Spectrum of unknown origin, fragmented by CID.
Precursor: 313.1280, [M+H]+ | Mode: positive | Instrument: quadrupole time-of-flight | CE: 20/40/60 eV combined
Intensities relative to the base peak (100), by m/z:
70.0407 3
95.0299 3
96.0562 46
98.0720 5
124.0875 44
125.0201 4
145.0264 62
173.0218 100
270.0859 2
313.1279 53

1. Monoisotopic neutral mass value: 312.1198
2. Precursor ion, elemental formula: C14H16F3N4O+
3. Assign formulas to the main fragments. 173.0218 C8H4F3O+, 145.0264 C7H4F3+, 125.0201 C7H3F2+, 98.0720 C4H8N3+, 70.0407 C2H4N3+
4. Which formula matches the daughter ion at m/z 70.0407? C2H4N3+
5. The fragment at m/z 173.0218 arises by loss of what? C6H12N4
6. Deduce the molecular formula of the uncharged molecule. C14H15F3N4O
7. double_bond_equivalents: 8
8. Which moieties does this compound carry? amide; benzene ring; aryl fluoride
9. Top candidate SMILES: Fc1ccc(C(=O)NC(C)c2ncnn2CC)cc1C(F)F
